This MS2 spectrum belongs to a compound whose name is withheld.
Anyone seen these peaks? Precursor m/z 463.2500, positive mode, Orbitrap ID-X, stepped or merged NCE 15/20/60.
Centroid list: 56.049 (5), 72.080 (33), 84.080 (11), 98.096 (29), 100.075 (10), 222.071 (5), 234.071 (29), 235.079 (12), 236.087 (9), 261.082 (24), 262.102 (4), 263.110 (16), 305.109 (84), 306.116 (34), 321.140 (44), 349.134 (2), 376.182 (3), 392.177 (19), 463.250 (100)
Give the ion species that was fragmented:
[M+H]+
Deduce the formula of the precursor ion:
C27H32FN4O2+
The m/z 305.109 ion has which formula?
C19H14FN2O+
Provide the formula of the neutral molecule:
C27H31FN4O2
Predicted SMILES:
O=C(NCCN1CCCC1)c1cc(-c2ccc(CN3CCOCC3)cc2)nc2ccc(F)cc12
